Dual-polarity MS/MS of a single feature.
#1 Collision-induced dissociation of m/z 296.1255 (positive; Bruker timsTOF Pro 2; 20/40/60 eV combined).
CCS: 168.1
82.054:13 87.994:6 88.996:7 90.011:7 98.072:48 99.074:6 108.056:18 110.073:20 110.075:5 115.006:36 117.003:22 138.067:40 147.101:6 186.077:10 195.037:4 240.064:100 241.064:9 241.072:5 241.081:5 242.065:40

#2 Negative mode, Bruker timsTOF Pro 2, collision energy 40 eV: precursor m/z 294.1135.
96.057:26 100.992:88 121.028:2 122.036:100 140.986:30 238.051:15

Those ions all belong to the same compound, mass 295.1182 from 296.1255 as [M+H]+, 295.1208 from 294.1135 as [M-H]-.
{"formula": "C13H18ClN5O", "fragments": "from the [M+H]+ precursor, 240.064 C9H11ClN5O+, 115.006 C4H4ClN2+, 110.073 C5H8N3+, 108.056 C5H6N3+, 98.072 C4H8N3+", "smiles": "Cc1cc(NC(=O)Cn2cc(Cl)cn2)n(C(C)(C)C)n1"}
